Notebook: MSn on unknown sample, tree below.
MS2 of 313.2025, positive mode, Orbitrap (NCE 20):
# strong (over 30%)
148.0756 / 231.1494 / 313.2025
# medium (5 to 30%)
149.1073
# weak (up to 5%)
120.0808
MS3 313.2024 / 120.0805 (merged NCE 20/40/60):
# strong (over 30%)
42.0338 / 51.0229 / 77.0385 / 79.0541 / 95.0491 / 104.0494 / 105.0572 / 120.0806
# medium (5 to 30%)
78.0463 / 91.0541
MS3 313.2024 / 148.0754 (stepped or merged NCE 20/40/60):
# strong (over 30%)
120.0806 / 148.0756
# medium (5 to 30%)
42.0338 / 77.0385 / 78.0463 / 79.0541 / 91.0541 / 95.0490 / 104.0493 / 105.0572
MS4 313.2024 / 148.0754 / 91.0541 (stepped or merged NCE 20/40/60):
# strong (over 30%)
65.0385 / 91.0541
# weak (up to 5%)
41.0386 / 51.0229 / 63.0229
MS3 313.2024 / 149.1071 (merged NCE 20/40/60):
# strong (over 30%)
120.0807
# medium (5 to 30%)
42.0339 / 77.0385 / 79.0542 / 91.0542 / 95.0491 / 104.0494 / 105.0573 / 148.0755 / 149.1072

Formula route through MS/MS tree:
C18H25N4O+, minus C10H15N3O gives C8H10N+
C18H25N4O+, minus C9H15N3 gives C9H10NO+, minus C2H3NO gives C7H7+
C18H25N4O+, minus C9H12N2O gives C9H13N2+
Question: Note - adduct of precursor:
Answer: [M+H]+
Question: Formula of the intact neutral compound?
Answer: C18H24N4O
Question: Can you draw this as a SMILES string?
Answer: O=C(c1cccc(N(C)C)c1)N1CCCCC1c1ccnn1C
